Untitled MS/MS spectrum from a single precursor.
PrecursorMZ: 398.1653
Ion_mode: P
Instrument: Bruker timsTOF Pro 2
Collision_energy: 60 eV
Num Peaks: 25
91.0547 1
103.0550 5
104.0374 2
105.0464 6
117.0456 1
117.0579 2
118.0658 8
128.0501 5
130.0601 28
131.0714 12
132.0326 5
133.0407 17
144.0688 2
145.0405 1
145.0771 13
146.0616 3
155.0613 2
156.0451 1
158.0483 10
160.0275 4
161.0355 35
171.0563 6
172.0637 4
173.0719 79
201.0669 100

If [M+H]+ is correct, the neutral compound is 398.1653 - 1.0073 = 397.1580 Da.
Taking C20H23N5O2S from the 105 candidates at 10 ppm (+2.0 ppm error, RDBE 12).
Observed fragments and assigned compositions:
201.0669 C11H9N2O2+, loss of C9H15N3S
173.0719 C10H9N2O+, loss of C10H15N3OS
161.0355 C8H5N2O2+, loss of C12H19N3S
145.0771 C9H9N2+, loss of C11H15N3O2S
133.0407 C7H5N2O+, loss of C13H19N3OS
It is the C20H23N5O2S compound drawn as Cc1csc(NC2CCN(C(=O)c3ccc4c(c3)[nH]c(=O)n4C3CC3)CC2)n1.
